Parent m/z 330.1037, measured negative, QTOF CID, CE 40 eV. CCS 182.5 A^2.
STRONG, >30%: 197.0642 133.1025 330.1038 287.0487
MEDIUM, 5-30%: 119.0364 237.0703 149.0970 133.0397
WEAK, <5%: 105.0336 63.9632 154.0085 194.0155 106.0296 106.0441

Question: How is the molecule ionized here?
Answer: [M-H]-
Question: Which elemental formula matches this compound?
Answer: C15H17N5O2S
Question: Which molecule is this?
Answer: 4-(2-methylpropyl)-N-{[1,2,4]triazolo[1,5-a]pyrimidin-2-yl}benzene-1-sulfonamide
Question: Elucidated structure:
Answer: CC(C)Cc1ccc(S(=O)(=O)Nc2nc3ncccn3n2)cc1
